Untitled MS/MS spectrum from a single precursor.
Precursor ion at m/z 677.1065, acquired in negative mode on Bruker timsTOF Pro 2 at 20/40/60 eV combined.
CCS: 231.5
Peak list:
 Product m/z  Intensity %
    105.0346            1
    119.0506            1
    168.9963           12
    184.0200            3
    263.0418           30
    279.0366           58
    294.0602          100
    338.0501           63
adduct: [2M-H]-
neutral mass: 339.0577
fragments: 338.0501 C15H13FNO5S-; 294.0602 C14H13FNO3S-
formula: C15H14FNO5S
rdbe: 9
smiles: COc1ccc(CC(=O)O)cc1S(=O)(=O)Nc1cccc(F)c1
